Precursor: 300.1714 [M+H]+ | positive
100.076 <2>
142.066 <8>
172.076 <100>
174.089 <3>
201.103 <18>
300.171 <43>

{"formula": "C17H21N3O2", "fragments": "201.103 C12H13N2O+; 172.076 C11H10NO+; 142.066 C10H8N+", "smiles": "COc1nc2ccccc2cc1CNCC1CCCNC1=O", "name": "3-({[(2-methoxyquinolin-3-yl)methyl]amino}methyl)piperidin-2-one", "instrument": "Bruker timsTOF Pro 2", "collision_energy": "20 eV", "ccs": "175.8"}
